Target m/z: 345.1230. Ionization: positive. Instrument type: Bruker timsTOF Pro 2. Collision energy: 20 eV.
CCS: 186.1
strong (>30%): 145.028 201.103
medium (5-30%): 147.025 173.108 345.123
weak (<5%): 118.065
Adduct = [M+H]+
Candidate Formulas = C16H17ClN6O (+1.4 ppm), C14H21FN4OS2 (+4.8 ppm), C21H16F4 (-9.0 ppm), C15H24ClF3OS (-9.1 ppm); 81 CHNOPSFCl formulas within 10 ppm
Formula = C16H17ClN6O
Smiles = Nc1ncnc(NC2CC(=O)N(C3CC3)C2c2cccnc2)c1Cl
